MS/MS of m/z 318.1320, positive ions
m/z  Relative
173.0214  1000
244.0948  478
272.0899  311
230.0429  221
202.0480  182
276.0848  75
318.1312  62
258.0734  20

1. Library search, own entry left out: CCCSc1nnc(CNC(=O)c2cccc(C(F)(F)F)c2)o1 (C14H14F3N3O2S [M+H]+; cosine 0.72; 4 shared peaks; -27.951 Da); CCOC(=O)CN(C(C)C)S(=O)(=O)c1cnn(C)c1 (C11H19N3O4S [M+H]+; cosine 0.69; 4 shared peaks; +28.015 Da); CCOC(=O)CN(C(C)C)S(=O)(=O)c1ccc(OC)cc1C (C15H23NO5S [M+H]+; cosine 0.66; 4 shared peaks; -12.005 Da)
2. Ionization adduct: [M+H]+
3. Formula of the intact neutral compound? C15H18F3NO3
4. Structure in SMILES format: c1(C(=O)N(CC(=O)OCC)C(C)C)ccc(C(F)(F)F)cc1
5. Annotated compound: ethyl 2-[N-(propan-2-yl)-1-[4-(trifluoromethyl)phenyl]formamido]acetate
6. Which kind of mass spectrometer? Bruker timsTOF Pro 2
7. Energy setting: 20 eV
8. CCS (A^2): 170.0
